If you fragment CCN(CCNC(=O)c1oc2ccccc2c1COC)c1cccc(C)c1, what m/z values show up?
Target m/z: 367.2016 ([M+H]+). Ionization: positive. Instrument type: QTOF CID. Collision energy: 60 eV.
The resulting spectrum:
mass/charge | 77.039 | 91.055 | 103.055 | 120.081 | 131.050 | 132.081 | 148.113 | 159.045
I(rel) | 15 | 14 | 46 | 51 | 60 | 25 | 39 | 100
Ion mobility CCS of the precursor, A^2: 194.4
